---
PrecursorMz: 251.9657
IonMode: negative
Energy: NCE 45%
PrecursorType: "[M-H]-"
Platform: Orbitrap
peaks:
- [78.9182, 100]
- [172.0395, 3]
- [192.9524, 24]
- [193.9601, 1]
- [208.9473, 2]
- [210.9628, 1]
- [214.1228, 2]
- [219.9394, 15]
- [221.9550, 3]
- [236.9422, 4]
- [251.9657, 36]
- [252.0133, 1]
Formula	C10H8BrNO2
Fragments	236.9422 C9H4BrNO2-; 219.9394 C9H3BrNO-; 192.9524 C8H4BrN-; 78.9182 Br-
Neutral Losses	CH3 (a methyl radical) to 236.9422; CH4O (methanol) to 219.9394
Diagnostic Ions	78.9182 = bromide
Rdbe	7
Class	Indoles and derivatives
Np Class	Alkaloids; Tryptophan alkaloids
Name	Methyl 6-bromo-1H-indole-3-carboxylate
Smiles	COC(=O)c1c[nH]c2cc(Br)ccc12
